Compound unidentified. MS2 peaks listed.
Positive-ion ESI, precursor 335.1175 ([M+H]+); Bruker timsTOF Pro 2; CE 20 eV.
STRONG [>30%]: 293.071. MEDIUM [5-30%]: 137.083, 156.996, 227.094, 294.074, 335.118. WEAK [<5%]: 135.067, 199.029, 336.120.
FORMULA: C15H18N4O3S
SMILES: c1(S(=O)(=O)Nc2nn(C)c(C)c2C#N)ccc(OC(C)C)cc1
